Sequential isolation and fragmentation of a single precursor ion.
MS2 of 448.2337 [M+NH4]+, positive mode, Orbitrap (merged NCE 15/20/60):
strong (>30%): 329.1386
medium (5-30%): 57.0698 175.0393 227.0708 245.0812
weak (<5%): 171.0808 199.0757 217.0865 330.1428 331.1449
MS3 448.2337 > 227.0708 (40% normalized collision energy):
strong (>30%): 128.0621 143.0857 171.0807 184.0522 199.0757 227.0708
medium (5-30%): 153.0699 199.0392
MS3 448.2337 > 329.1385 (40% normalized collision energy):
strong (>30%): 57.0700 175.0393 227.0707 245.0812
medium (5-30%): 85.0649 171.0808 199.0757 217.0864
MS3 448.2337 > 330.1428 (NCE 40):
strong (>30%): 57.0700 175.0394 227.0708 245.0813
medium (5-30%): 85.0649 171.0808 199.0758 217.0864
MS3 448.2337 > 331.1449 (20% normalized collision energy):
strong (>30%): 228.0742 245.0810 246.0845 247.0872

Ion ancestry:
C24H34NO7+ -(C10H23NO4)-> C14H11O3+
C24H34NO7+ -(C5H13NO2)-> C19H21O5+
FORMULA: C24H30O7
CLASS: Coumarins and derivatives / Pyranocoumarins
SMILES: CC(C)CC(=O)OC1c2c(ccc3ccc(=O)oc23)OC(C)(C)C1OC(=O)CC(C)C
REPORTED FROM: Glehnia littoralis
